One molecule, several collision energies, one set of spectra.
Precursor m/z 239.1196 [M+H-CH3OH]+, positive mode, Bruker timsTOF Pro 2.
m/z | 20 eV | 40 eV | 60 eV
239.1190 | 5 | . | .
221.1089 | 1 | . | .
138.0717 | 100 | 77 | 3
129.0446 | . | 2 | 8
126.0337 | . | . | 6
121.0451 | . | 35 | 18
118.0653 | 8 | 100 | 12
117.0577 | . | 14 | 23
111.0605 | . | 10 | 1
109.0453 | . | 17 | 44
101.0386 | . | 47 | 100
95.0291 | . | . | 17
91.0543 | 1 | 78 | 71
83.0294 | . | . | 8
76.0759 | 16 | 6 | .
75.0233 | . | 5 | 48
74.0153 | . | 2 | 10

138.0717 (C8H9FN+) rules the low-energy spectrum, and 101.0386 (C8H5+) rules the high-energy one.
Predicted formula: C13H19FN2O3. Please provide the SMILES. c1cc(F)ccc1C(CNC(=O)NC(C)CO)OC.
